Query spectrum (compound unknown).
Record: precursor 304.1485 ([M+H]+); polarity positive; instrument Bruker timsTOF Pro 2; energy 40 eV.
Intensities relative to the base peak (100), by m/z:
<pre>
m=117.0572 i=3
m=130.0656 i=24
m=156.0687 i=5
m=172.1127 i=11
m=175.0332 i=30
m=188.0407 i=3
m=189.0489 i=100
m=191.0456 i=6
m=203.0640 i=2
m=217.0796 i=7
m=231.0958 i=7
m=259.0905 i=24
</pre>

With [M+H]+ as the ion type, we get M = 304.1485 - 1.0073 = 303.1412.
Candidate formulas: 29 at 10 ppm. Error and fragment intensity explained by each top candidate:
C16H21N3OS +2.3 ppm, 97%
C14H23FNO3P +4.2 ppm, 81%
C13H19F2N3O3 +5.9 ppm, 79%
C18H22ClNO +7.4 ppm, 82%
C9H18FN9S +7.4 ppm, 84%
On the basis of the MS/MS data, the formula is C16H21N3OS (+2.3 ppm; 8 rings and double bonds).
Candidate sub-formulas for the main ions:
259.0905 C14H15N2OS+, loss of dimethylamine or ethylamine (C2H7N)
231.0958 C13H15N2S+, loss of C3H7NO
217.0796 C12H13N2S+, loss of C4H9NO
189.0489 C10H9N2S+, loss of C6H13NO
175.0332 C9H7N2S+, loss of C7H15NO
Answer: C16H21N3OS, CCNC(=O)CSc1nccn1-c1ccc(C(C)C)cc1
